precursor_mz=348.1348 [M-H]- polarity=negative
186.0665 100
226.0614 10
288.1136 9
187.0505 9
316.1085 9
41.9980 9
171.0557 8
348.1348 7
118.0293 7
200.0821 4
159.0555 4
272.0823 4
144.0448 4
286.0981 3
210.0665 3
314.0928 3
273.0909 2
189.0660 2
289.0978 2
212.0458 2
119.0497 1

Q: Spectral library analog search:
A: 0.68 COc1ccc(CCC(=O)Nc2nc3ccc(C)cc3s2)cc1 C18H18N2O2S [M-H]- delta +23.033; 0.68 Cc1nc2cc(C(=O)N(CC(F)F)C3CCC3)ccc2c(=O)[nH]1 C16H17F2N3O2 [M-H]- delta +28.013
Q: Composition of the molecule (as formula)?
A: C20H19N3O3
Q: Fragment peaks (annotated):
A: 316.1085 C19H14N3O2-; 288.1136 C18H14N3O-; 226.0614 C12H8N3O2-; 186.0665 C10H8N3O-; 41.9980 CNO-
Q: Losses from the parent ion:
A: CH4O (methanol) to 316.1085
Q: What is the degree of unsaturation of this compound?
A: 13
Q: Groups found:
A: amide, phenol, methoxy, benzene ring, pyrimidine
Q: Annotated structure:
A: COc1ccccc1CCC(=O)Nc1cnc(-c2cccc(O)c2)nc1
Q: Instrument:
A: Orbitrap ID-X
Q: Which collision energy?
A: NCE 45%
